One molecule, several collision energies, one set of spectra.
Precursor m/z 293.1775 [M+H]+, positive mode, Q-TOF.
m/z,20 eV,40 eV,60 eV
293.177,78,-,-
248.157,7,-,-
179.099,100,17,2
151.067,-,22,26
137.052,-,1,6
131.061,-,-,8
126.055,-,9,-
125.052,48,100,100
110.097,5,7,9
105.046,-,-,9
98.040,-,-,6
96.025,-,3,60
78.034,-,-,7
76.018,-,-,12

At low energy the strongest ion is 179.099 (C10H12FN2+), but at high energy 125.052 (C6H6FN2+) outgrows it.
Which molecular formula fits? C15H21FN4O. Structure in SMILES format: NC(=O)C1CCCN1C1CCN(c2ncccc2F)CC1.
